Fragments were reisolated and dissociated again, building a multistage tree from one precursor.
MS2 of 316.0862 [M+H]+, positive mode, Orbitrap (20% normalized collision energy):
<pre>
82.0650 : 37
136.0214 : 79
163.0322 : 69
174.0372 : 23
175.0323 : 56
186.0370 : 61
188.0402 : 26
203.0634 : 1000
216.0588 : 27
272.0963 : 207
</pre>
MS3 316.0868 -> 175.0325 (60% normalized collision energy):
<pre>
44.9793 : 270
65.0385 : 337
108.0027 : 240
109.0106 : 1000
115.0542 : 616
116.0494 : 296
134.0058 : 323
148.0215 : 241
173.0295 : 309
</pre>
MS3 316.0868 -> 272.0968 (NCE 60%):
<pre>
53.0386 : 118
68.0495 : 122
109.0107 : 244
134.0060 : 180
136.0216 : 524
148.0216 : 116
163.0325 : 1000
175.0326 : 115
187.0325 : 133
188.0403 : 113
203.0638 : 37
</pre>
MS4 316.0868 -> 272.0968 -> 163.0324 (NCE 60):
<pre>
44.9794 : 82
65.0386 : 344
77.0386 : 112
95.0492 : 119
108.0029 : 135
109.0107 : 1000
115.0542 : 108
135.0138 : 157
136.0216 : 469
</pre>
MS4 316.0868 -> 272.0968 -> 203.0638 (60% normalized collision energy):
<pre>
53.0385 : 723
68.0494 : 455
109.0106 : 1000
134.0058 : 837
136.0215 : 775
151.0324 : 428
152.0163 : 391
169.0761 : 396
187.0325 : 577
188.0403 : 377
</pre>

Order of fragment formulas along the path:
C14H14N5O2S+ -(C5H7N3O2)-> C9H7N2S+
C14H14N5O2S+ -(CO2)-> C13H14N5S+ -(C5H7N3)-> C8H7N2S+
C14H14N5O2S+ -(CO2)-> C13H14N5S+ -(C2H3N3)-> C11H11N2S+
{"formula": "C14H13N5O2S", "smiles": "n1c(N2CCC(n3cc(C(=O)O)nn3)C2)sc2ccccc12"}
